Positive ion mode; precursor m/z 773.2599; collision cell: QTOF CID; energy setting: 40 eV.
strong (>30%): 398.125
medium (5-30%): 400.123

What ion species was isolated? [2M+Na]+
Theoretical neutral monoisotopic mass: 375.1350
Predicted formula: C19H22ClN3O3
